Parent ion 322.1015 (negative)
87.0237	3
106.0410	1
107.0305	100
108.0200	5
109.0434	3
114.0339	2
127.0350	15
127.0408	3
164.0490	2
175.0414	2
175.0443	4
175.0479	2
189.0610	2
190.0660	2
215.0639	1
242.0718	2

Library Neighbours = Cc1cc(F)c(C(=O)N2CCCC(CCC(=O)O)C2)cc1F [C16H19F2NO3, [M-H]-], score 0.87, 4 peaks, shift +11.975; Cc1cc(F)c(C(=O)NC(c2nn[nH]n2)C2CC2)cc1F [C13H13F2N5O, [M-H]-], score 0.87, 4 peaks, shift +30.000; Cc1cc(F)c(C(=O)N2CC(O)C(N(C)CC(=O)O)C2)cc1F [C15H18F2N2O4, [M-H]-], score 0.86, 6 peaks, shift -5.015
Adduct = [M-H]-
Formula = C15H15F2N3O3
Fragments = 127.0350 C7H5F2-, 108.0200 C4H2N3O-, 107.0305 C7H4F-, 87.0237 C7H3-
Groups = carboxylic acid, amide, benzene ring, pyrazole, aryl fluoride
Smiles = Cc1cc(F)c(C(=O)Nc2cnn(C(C)(C)C(=O)O)c2)cc1F
Name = 2-[4-(2,5-difluoro-4-methylbenzamido)-1H-pyrazol-1-yl]-2-methylpropanoic acid
Instrument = Bruker timsTOF Pro 2
Collision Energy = 60 eV
Ccs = 166.8
